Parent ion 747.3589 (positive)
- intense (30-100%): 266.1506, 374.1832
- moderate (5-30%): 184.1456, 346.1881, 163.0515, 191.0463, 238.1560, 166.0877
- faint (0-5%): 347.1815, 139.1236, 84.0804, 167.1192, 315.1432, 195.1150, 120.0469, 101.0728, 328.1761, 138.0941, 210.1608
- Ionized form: [2M+H]+
- If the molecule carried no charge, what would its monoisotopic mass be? 373.1750
- Which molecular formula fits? C18H23N5O4
- Ion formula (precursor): C36H47N10O8+
- Predicted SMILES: O=C(CCc1nc(-c2ccco2)no1)N1CCCC(N2CCNCC2=O)C1
- MS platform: Bruker timsTOF Pro 2
- Energy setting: 60 eV
- CCS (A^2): 251.1
